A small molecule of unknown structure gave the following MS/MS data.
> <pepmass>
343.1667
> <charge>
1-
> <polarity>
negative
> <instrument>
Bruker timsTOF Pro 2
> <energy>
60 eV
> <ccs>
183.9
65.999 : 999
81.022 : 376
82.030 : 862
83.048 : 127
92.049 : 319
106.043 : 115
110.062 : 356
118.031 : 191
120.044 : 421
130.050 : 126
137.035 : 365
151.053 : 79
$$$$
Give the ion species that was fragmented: [M-H]-. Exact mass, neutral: 344.1736. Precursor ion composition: C19H23N2O4-. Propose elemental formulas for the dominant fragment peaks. 151.053 C7H7N2O2-, 137.035 C6H5N2O2-, 120.044 C7H6NO-, 118.031 C7H4NO-, 110.062 C6H8NO-, 106.043 C7H6O-, 82.030 C4H4NO-, 81.022 C4H3NO-. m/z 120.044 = C7H6NO-. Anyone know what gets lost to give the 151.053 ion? C12H16O2. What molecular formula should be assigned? C19H24N2O4. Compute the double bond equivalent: 9. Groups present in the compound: amide; benzene ring. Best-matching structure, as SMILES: CCc1noc(C)c1C(=O)NCc1cccc(OCC2CCCO2)c1. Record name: 3-ethyl-5-methyl-N-({3-[(oxolan-2-yl)methoxy]phenyl}methyl)-1,2-oxazole-4-carboxamide.
